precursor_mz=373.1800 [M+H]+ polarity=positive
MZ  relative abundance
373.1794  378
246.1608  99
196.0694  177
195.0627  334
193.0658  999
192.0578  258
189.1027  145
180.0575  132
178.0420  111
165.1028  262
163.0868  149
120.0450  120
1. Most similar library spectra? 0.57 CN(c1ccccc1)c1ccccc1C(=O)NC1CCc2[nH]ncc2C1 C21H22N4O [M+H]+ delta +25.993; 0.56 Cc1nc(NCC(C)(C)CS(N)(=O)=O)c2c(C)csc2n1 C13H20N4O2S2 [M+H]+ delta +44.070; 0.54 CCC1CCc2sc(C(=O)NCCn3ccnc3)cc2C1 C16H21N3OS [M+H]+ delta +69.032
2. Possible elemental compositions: C20H25ClN4O (+2.8 ppm), C19H26F2O5 (-5.7 ppm), C23H23F3O (+7.0 ppm), C20H22F2N4O (-9.3 ppm); 76 CHNOPSFCl formulas within 10 ppm
3. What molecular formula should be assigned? C20H25ClN4O
4. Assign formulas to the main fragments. 246.1608 C14H20N3O+, 192.0578 C11H11ClN+, 189.1027 C11H13N2O+, 180.0575 C10H11ClN+, 178.0420 C10H9ClN+, 165.1028 C9H13N2O+, 163.0868 C9H11N2O+, 120.0450 C7H6NO+
5. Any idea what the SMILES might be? CN(C)Cc1ccc(C(=O)NC2CCCN(c3ccccc3Cl)C2)cn1
6. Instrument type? Bruker timsTOF Pro 2
7. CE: 40 eV
8. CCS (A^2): 198.8
